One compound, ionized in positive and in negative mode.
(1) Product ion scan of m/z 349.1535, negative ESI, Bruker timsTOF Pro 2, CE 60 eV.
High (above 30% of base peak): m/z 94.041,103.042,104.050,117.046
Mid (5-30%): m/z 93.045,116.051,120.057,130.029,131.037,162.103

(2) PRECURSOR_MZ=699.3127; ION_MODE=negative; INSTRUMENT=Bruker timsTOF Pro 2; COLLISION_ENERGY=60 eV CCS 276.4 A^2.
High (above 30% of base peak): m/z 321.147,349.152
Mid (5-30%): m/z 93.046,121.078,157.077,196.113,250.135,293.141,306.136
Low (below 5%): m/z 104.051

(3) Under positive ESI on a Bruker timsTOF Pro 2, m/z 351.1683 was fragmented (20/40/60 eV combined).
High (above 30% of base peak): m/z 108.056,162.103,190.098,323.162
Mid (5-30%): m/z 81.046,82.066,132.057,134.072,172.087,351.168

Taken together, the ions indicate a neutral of 350.1608 from 349.1535 as [M-H]-, 350.1600 from 699.3127 as [2M-H]-, 350.1610 from 351.1683 as [M+H]+.
formula: C17H18N8O
fragments: from the [2M-H]- precursor, 349.152 C17H17N8O-; 121.078 C7H9N2-; 104.051 C7H6N-; 93.046 C5H5N2-
smiles: [nH]1nnnc1-c1ccc(NC(=O)C2CCN(c3cnccn3)CC2)cc1
name: 1-(pyrazin-2-yl)-N-[4-(1H-1,2,3,4-tetrazol-5-yl)phenyl]piperidine-4-carboxamide
